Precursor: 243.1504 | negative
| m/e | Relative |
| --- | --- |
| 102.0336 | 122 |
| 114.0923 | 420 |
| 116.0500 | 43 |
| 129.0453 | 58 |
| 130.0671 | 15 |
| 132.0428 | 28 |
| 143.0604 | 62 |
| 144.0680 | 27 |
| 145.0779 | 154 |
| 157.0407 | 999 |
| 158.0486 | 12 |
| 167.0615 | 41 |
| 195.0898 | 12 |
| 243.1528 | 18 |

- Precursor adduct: [M-H]-
- What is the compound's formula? C15H20N2O
- Assign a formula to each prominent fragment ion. 167.0615 C11H7N2-; 157.0407 C9H5N2O-; 145.0779 C9H9N2-; 143.0604 C9H7N2-; 129.0453 C8H5N2-; 116.0500 C8H6N-; 114.0923 C6H12NO-
- Output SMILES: Cc1[nH]c2ccccc2c1NC(=O)CCC(C)C
- Instrument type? Bruker timsTOF Pro 2
- Collision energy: 40 eV
- CCS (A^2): 158.9
